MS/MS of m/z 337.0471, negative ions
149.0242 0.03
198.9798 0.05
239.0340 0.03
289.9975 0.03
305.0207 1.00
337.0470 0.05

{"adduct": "[M-H]-", "formula": "C16H15ClO6", "class": "Benzophenones", "name": "Griseophenone B", "smiles": "COc1cc(O)c(C(=O)c2c(C)cc(O)cc2OC)c(O)c1Cl", "main_family": "Trichocomaceae", "instrument": "Orbitrap ID-X", "collision_energy": "NCE 20%"}
